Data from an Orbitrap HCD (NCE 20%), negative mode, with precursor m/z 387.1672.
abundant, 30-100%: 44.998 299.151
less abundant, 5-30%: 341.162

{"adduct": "[M+HCOO]-", "neutral_mass": "342.1692", "candidate_formulas": "C18H22N4O3 (-0.6 ppm), C10H26N6O5S (+1.3 ppm), C10H24ClFN8O2 (-1.4 ppm), C12H28Cl2N6O (-3.4 ppm), C11H19FN10O2 (+3.9 ppm); 24 CHNOPSFCl formulas within 5 ppm", "formula": "C18H22N4O3", "fragments": "341.162 C18H21N4O3-; 299.151 C16H19N4O2-", "smiles": "COCCn1cc(CNC(=O)C2Cc3ccccc3N2C(C)=O)cn1"}
